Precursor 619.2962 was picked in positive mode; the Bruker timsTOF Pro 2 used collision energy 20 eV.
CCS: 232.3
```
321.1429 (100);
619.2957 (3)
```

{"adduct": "[2M+Na]+", "neutral_mass": "298.1529", "formula": "C14H22N2O5", "fragments": "321.1429 C14H22N2NaO5+", "rdbe": "5"}
